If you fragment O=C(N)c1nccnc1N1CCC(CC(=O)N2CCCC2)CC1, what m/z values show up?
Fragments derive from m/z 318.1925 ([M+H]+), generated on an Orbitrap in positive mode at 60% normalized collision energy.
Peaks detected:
| m/z | rel. int. |
|---|---|
| 55.0543 | 38 |
| 70.0652 | 6 |
| 72.0808 | 15 |
| 81.0448 | 6 |
| 97.0397 | 9 |
| 98.0601 | 50 |
| 108.0558 | 8 |
| 131.0605 | 19 |
| 132.0557 | 6 |
| 143.0605 | 9 |
| 158.0713 | 25 |
| 160.0870 | 26 |
| 170.0714 | 100 |
| 180.1385 | 13 |
| 184.0871 | 5 |
| 188.0820 | 80 |
